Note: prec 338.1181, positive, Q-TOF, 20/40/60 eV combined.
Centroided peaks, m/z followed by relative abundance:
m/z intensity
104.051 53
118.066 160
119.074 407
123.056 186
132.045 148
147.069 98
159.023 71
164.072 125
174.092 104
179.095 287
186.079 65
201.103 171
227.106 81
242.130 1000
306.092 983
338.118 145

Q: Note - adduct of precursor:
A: [M+H]+
Q: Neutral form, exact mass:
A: 337.1096
Q: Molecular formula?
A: C15H19N3O4S
Q: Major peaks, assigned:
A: 306.092 C14H16N3O3S+; 179.095 C10H13NO2+; 164.072 C9H10NO2+; 147.069 C9H9NO+; 132.045 C8H6NO+; 119.074 C8H9N+; 118.066 C8H8N+; 104.051 C7H6N+
Q: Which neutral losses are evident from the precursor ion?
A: CH4O (methanol) to 306.092
Q: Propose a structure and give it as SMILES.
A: CCc1cccc(C(=O)OC)c1NS(=O)(=O)c1cn(C)c(C)n1
